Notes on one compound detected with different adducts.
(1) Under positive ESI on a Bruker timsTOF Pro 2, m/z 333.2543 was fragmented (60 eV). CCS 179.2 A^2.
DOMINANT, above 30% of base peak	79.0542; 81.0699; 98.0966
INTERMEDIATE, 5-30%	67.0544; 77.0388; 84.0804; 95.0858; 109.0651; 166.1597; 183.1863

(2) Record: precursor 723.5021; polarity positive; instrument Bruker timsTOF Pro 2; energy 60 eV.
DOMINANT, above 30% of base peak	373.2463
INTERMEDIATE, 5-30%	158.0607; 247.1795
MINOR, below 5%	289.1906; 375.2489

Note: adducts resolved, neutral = 350.2576 from 333.2543 as [M+H-H2O]+; 350.2564 from 723.5021 as [2M+Na]+.
{"formula": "C20H34N2O3", "fragments": "from the [M+H-H2O]+ precursor, 166.1597 C11H20N+; 98.0966 C6H12N+; 95.0858 C7H11+; 81.0699 C6H9+; 79.0542 C6H7+", "smiles": "CC(=O)N1CCCCCC1C1CCN(C(=O)CC2(O)CCCC2)CC1"}
